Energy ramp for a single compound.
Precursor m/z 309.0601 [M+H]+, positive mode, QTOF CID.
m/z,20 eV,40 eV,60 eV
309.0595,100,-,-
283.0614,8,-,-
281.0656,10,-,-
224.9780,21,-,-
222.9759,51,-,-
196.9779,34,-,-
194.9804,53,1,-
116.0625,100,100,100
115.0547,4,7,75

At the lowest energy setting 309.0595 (C14H18BrN2O+) is the base peak; at the highest, 116.0625 (C9H8+) is.
- Assign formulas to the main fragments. 281.0656 C13H18BrN2+, 224.9780 C9H8BrNO+, 222.9759 C10H8BrO+, 194.9804 C9H8Br+, 116.0625 C9H8+, 115.0547 C9H7+
- Molecular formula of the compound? C14H17BrN2O
- Elucidated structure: NC1CCN(C(=O)C2(c3cccc(Br)c3)CC2)C1
